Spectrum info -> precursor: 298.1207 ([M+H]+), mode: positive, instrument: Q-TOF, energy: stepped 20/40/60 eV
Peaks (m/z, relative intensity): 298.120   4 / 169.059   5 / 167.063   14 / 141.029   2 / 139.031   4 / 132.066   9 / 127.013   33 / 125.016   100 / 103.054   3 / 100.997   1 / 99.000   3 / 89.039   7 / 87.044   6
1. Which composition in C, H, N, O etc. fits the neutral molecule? C15H20ClNO3
2. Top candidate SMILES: Clc1ccccc1C(NC(=O)C1COCCO1)C(C)C
